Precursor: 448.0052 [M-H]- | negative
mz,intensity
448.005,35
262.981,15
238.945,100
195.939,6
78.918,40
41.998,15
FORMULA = C19H17BrClN3O3
DIAGNOSTIC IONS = 41.998 = cyanate
SMILES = O=C(CCCn1c(=O)[nH]c2ccc(Br)cc2c1=O)NCc1cccc(Cl)c1
INSTRUMENT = Orbitrap ID-X
COLLISION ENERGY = stepped or merged NCE 20/45/60
